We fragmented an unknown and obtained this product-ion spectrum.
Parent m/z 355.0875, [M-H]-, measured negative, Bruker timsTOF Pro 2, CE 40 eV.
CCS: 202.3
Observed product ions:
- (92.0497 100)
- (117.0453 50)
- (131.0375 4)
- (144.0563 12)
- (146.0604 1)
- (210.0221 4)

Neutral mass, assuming [M-H]-: 355.0875 + 1.0073 = 356.0948 Da.
Candidates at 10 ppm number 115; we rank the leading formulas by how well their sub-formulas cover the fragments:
C17H13F5N2O -0.1 ppm, 100%
C25H12N2O -0.5 ppm, 100%
C17H16N4O3S +1.3 ppm, 100%
C20H12F4N2 +3.1 ppm, 100%
Candidates C17H16N4O3S and C25H12N2O explain the spectrum equally; C17H16N4O3S is correct (+1.3 ppm, RDBE 12).
Fragment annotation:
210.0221 C9H8NO3S-, loss of C8H7N3
144.0563 C8H6N3-, loss of C9H9NO3S
The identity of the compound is Cc1ccc(S(C)(=O)=O)cc1NC(=O)c1cnn(-c2ccccc2)n1, formula C17H16N4O3S.
